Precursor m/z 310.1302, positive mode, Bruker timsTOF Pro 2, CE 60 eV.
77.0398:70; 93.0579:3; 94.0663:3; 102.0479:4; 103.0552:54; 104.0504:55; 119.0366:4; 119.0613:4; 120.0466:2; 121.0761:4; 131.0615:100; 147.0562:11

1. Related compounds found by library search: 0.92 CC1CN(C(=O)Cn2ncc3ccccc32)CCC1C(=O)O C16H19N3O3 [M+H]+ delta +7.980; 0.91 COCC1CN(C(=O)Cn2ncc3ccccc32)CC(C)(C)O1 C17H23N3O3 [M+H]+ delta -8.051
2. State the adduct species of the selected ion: [M+H]+
3. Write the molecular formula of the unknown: C16H15N5O2
4. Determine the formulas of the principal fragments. 147.0562 C8H7N2O+, 131.0615 C8H7N2+, 121.0761 C7H9N2+, 104.0504 C7H6N+, 77.0398 C6H5+
5. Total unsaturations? 12
6. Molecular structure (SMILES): NC(=O)Nc1cccc(NC(=O)Cn2ncc3ccccc32)c1
